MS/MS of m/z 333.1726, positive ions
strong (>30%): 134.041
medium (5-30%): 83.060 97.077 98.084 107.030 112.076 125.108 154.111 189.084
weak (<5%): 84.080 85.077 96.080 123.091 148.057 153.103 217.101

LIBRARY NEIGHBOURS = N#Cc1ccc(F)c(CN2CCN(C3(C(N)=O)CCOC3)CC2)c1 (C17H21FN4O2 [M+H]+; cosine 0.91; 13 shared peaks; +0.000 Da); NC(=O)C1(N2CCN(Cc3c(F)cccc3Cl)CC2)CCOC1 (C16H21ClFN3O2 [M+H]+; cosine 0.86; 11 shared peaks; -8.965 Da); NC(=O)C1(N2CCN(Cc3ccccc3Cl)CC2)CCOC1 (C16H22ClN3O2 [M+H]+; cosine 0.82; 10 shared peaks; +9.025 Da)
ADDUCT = [M+H]+
FORMULA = C17H21FN4O2
GROUPS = amide; tertiary amine; nitrile; benzene ring; piperazine; aryl fluoride
SMILES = C1CN(Cc2cccc(C#N)c2F)CCN1C1(C(N)=O)CCOC1
INSTRUMENT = Bruker timsTOF Pro 2
COLLISION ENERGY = 60 eV
CCS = 175.6
